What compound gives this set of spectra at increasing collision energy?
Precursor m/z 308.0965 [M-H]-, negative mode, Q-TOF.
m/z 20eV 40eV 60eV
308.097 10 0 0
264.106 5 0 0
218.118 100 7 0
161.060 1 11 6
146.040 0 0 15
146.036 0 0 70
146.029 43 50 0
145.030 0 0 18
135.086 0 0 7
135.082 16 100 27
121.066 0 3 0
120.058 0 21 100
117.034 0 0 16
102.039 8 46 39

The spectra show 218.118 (C13H16NO2-) as the strongest signal at low energy, with 120.058 (C8H8O-) taking its place at high energy.
MS2 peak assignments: 218.118 C13H16NO2-; 161.060 C10H9O2-; 146.036 C9H6O2-; 146.029 C5H8NO2S-; 145.030 C9H5O2-; 135.082 C9H11O-; 120.058 C8H8O-; 117.034 C8H5O-
What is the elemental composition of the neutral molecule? C15H19NO4S
Proposed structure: COc1cc(CC(=O)NC2(C(=O)O)CCSC2)ccc1C
